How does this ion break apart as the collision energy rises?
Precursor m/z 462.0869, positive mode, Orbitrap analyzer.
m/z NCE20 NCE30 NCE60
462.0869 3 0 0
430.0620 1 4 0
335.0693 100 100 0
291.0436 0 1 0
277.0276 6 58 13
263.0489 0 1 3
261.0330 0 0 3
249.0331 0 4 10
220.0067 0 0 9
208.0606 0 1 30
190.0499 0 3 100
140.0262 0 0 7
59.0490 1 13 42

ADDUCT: [M+H]+
FORMULA: C21H20ClN3O5S
SMILES: COCCn1c(SCC(=O)Nc2ccccc2Cl)nc2cc(C(=O)OC)ccc2c1=O
